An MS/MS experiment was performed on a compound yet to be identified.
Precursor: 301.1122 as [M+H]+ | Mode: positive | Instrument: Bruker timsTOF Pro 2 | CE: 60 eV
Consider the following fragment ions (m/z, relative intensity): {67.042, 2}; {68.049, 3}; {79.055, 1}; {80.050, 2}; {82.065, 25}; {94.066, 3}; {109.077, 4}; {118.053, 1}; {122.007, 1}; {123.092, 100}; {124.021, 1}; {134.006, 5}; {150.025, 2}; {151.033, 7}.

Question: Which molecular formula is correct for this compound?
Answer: C15H16N4OS
Question: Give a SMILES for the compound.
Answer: Cc1nn(C)c(C)c1CC(=O)Nc1ccc2nscc2c1
